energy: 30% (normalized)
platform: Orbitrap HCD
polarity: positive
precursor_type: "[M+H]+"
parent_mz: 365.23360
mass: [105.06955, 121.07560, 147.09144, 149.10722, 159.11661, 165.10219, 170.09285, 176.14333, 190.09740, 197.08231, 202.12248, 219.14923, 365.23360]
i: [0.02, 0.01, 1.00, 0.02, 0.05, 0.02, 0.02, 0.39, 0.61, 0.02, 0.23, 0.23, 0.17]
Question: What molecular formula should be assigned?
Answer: C22H28N4O
Question: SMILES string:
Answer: Cc1ccc(CC2CCCN2C(=O)NC2CCCc3nc(C)ncc32)cc1
